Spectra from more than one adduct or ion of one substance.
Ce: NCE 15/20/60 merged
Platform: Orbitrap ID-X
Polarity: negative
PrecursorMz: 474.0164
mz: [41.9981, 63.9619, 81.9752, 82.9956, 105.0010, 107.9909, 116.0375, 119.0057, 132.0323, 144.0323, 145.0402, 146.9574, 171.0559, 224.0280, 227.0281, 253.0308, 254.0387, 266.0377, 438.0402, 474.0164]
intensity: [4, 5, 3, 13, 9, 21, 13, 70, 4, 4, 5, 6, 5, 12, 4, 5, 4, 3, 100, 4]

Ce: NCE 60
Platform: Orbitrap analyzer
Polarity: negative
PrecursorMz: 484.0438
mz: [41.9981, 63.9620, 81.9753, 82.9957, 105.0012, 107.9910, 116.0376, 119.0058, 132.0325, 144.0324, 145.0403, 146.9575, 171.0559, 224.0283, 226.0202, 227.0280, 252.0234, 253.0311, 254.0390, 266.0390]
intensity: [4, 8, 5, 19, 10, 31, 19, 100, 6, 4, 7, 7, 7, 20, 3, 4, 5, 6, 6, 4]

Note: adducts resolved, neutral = 439.0470 from 474.0164 as [M+Cl]-, 439.0456 from 484.0438 as [M+HCOO]-.
Formula: C18H15F2N3O4S2
Fragments: from the [M+Cl]- precursor, 438.0402 C18H14F2N3O4S2-; 119.0057 C3HF2N2O-; 116.0375 C7H4N2-; 107.9909 C5H2NS-; 82.9956 C4H3S-
Smiles: s1ccc2c1S(=O)(=O)C(C)CC2NC(=O)c1ccc(-c2noc(C(F)F)n2)cc1
